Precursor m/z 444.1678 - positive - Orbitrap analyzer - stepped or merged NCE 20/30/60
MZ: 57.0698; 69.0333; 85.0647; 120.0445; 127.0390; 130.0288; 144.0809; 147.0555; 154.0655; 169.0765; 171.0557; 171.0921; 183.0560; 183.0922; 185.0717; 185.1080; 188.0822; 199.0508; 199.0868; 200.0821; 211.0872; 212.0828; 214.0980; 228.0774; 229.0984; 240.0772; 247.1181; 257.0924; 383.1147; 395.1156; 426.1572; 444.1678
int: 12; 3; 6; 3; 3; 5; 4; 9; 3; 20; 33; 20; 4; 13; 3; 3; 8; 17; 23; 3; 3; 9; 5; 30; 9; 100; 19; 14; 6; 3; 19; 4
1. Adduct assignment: [M+H]+
2. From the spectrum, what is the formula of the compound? C24H21N5O4
3. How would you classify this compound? Diazanaphthalenes / Benzodiazines
4. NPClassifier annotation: Alkaloids; Anthranilic acid alkaloids; Quinazoline alkaloids
5. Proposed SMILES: CC1NC2N(C1=O)c1ccccc1C21CC2C(=O)N(C)C(O1)c1nc3ccccc3c(=O)n12
6. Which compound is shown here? Cottoquinazoline F
7. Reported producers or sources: Aspergillus fischeri
